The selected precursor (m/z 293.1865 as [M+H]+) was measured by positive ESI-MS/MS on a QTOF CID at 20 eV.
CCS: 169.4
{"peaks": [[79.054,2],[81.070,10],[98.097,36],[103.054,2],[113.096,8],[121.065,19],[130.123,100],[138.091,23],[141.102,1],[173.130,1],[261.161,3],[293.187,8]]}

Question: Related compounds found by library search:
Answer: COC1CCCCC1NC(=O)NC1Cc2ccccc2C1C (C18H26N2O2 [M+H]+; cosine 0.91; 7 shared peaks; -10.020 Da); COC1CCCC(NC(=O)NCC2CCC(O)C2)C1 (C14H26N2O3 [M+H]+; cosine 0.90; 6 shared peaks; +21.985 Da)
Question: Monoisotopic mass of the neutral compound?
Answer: 292.1787
Question: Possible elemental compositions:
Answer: C16H24N2O3 (+1.8 ppm), C11H25ClN6O (+4.7 ppm), C9H21FN8O2 (+7.1 ppm), C16H27ClF2 (+7.8 ppm); 13 CHNOPSFCl formulas within 10 ppm
Question: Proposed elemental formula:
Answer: C16H24N2O3
Question: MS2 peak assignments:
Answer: 138.091 C8H12NO+, 130.123 C7H16NO+, 98.097 C6H12N+
Question: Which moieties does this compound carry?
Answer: alcohol, methoxy, urea, benzene ring
Question: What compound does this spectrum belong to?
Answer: 1-(2-hydroxy-1-phenylethyl)-3-(2-methoxycyclohexyl)urea
Question: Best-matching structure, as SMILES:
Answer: COC1CCCCC1NC(=O)NC(CO)c1ccccc1
